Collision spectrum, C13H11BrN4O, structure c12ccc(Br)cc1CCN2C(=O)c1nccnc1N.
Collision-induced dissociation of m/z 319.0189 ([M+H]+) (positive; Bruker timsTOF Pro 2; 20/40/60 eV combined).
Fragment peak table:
94.0406 100
319.0198 77
122.0358 45
96.0563 35
67.0303 12
124.0514 6
117.0581 6
Ion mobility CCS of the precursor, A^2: 168.6
